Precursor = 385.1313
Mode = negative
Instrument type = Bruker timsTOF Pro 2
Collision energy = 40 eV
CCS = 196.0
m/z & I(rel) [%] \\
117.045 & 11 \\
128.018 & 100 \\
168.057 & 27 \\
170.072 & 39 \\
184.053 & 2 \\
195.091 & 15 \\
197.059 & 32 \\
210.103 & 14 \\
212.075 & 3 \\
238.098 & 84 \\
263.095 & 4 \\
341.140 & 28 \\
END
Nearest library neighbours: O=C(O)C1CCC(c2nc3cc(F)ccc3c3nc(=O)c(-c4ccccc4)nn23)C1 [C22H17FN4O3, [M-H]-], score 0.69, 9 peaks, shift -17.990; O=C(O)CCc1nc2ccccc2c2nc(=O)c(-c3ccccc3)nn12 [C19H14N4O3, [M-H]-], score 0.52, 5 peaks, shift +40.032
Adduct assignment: [M-H]-
What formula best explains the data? C22H18N4O3
Neutral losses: CO2 (carbon dioxide) to 341.140
Proposed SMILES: O=C(O)C1CCC(c2nc3ccccc3c3nc(=O)c(-c4ccccc4)nn23)C1
What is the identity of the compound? 3-{2-oxo-3-phenyl-2H-[1,2,4]triazino[2,3-c]quinazolin-6-yl}cyclopentane-1-carboxylic acid
